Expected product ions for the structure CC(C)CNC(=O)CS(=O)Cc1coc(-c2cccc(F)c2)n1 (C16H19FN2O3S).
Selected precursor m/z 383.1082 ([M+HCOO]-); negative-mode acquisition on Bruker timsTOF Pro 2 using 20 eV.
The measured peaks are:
dominant, >30%	220.020 222.003 287.121 319.092
intermediate, 5-30%	114.093 220.027 287.110
